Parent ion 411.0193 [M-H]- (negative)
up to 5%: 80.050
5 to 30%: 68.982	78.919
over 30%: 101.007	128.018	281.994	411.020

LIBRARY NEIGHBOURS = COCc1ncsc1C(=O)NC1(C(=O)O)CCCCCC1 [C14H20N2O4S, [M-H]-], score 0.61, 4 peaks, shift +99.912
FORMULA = C17H18BrFN2O2S
PRECURSOR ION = C17H17BrFN2O2S-
FRAGMENTS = 281.994 C12H10BrFNO-; 128.018 C5H6NOS-; 78.919 Br-
DIAGNOSTIC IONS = 78.919 = bromide
SMILES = COCc1ncsc1C(=O)NC(CC1CC1)c1cc(F)cc(Br)c1
NAME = N-[1-(3-bromo-5-fluorophenyl)-2-cyclopropylethyl]-4-(methoxymethyl)-1,3-thiazole-5-carboxamide
INSTRUMENT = Bruker timsTOF Pro 2
COLLISION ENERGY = 20/40/60 eV combined
CCS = 189.2
